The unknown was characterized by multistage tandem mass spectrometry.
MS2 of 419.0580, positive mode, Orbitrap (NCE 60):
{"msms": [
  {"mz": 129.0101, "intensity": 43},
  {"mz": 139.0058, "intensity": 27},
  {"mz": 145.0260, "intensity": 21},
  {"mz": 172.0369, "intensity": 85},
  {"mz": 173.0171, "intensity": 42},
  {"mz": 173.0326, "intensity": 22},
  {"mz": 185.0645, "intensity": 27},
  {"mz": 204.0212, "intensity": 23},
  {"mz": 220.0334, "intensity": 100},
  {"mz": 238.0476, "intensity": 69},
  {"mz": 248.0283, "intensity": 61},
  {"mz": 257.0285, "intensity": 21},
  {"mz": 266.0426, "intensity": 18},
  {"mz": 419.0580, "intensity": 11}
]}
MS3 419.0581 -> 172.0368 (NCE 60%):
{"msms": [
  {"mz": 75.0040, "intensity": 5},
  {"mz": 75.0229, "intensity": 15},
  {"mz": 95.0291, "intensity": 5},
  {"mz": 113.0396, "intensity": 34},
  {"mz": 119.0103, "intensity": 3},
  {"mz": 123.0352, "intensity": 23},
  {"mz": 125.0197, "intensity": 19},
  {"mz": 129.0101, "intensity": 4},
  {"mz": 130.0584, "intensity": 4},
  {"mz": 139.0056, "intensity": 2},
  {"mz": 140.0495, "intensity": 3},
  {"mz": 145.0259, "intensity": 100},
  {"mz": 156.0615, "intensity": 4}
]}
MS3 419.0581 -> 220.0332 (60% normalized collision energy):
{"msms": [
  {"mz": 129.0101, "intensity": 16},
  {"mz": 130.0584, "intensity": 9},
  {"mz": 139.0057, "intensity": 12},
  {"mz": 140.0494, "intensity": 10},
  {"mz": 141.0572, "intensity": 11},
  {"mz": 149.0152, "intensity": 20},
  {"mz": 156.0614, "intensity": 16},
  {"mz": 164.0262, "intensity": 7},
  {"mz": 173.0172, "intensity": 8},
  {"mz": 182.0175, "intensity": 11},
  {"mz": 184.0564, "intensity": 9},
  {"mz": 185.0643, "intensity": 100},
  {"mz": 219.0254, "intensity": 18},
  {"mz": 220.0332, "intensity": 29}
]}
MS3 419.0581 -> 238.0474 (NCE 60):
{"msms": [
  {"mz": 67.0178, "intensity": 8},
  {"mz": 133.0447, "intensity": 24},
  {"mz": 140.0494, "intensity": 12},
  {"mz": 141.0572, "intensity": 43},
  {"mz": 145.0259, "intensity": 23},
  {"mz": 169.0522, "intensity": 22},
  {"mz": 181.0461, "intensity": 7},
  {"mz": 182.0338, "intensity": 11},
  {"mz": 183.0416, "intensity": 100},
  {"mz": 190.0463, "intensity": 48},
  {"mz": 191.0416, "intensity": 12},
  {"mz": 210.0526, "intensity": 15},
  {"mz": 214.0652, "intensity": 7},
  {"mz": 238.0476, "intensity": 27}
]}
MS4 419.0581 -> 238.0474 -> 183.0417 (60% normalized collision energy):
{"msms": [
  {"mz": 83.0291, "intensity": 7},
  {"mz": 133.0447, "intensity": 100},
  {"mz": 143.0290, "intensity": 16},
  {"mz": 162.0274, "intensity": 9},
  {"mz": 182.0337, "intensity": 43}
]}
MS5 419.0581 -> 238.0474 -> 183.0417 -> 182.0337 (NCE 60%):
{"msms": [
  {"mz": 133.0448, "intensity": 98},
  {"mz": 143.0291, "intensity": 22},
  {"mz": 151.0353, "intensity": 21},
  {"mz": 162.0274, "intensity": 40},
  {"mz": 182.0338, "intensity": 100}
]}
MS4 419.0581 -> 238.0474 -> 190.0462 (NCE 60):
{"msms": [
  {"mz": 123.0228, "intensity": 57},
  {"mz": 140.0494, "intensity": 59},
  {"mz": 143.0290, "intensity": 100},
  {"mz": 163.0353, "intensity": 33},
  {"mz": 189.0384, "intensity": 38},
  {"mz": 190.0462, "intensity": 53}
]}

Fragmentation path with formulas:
C19H12BClF3N2O3+ -(C7H5BClNO2)-> C12H7F3NO+ -(C2HNO)-> C10H6F3+ -(H)-> C10H5F3+
C19H12BClF3N2O3+ -(C7H5BClNO2)-> C12H7F3NO+ -(CHFO)-> C11H6F2N+
Adduct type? [M+H-H2O]+. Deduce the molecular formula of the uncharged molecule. C19H13BClF3N2O4. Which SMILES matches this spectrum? O=C(Nc1ccc(Cl)cc1B(O)O)c1ccc(Oc2ccc(C(F)(F)F)cc2)nc1. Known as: HSL-IN-1.
